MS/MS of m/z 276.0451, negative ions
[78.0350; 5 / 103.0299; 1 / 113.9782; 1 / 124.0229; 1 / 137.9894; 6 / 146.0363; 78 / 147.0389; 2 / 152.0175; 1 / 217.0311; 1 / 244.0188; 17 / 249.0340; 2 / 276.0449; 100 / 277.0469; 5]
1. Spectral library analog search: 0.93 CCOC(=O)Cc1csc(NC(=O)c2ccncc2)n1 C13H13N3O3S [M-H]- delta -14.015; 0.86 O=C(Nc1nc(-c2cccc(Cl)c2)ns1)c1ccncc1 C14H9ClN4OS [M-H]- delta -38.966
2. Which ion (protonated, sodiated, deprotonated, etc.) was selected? [M-H]-
3. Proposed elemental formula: C12H11N3O3S
4. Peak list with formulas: 244.0188 C11H6N3O2S-; 137.9894 C5H2N2OS-; 78.0350 C5H4N-
5. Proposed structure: COC(=O)Cc1csc(NC(=O)c2ccncc2)n1
6. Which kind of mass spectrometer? Bruker timsTOF Pro 2
7. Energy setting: 20/40/60 eV combined
8. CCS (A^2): 164.8
